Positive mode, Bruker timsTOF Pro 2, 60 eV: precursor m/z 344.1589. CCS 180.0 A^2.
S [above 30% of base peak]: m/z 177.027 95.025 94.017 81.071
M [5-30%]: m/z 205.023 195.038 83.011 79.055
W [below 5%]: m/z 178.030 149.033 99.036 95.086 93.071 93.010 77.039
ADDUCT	[M+H]+
NEUTRAL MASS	343.1508
FORMULA	C16H20F3N3O2
FRAGMENTS	205.023 C7H4F3N2O2+; 177.027 C6H4F3N2O+; 95.086 C7H11+; 83.011 C2H2F3+; 81.071 C6H9+
SMILES	CC(C)C1N(C(=O)c2ccc(OCC(F)(F)F)nn2)CC12CCC2
